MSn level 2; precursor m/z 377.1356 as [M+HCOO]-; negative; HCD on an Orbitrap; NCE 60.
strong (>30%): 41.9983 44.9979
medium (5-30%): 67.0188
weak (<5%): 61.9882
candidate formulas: C17H20N2O5 (+0.5 ppm), C10H26ClN4O4P (-1.9 ppm), C20H19F3O (-4.2 ppm), C12H20F4N2O4 (+4.4 ppm); 31 CHNOPSFCl formulas within 5 ppm
formula: C17H20N2O5
precursor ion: C18H21N2O7-
fragments: 67.0188 C4H3O-, 41.9983 CNO-
diagnostic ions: 41.9983 = cyanate
smiles: COc1cc(OC)cc(C(=O)NCCCNC(=O)c2ccco2)c1
name: N-{3-[(3,5-dimethoxybenzoyl)amino]propyl}-2-furamide
